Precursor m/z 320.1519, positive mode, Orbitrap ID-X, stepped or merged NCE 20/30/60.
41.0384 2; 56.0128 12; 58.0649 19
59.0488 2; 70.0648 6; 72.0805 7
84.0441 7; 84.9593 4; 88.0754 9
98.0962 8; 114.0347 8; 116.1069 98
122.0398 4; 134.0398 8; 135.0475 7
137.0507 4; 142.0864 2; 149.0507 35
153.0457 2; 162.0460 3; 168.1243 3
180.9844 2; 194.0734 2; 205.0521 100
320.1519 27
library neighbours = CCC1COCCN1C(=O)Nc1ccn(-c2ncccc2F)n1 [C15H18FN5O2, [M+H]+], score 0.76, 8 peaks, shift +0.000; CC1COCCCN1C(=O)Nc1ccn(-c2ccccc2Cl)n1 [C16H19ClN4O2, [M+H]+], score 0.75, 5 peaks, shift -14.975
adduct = [M+H]+
formula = C15H18FN5O2
fragments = 205.0521 C9H6FN4O+; 116.1069 C6H14NO+; 98.0962 C6H12N+; 88.0754 C4H10NO+; 84.0441 C4H6NO+; 72.0805 C4H10N+; 58.0649 C3H8N+; 56.0128 C2H2NO+
rdbe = 9
smiles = CC1COCCCN1C(=O)Nc1ccn(-c2ncccc2F)n1
